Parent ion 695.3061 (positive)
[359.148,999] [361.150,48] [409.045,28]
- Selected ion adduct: [2M+Na]+
- Which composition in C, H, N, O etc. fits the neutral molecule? C19H20N4O2
- Major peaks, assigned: 359.148 C19H20N4NaO2+
- Instrument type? Bruker timsTOF Pro 2
- Collision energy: 20 eV
- CCS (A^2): 253.6
